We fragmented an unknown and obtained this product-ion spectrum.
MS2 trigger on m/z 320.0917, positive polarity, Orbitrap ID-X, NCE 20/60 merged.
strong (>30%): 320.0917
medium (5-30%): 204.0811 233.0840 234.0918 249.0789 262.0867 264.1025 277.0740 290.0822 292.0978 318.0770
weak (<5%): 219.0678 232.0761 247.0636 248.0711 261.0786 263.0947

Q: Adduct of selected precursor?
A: [M]+
Q: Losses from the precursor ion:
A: CO (carbon monoxide) to 292.0978; CH2O (formaldehyde) to 290.0822
Q: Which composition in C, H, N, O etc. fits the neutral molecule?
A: C19H14NO4+
Q: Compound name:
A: Coptisine
Q: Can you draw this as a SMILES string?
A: c1c2c(cc3c1OCO3)-c1cc3ccc4c(c3c[n+]1CC2)OCO4
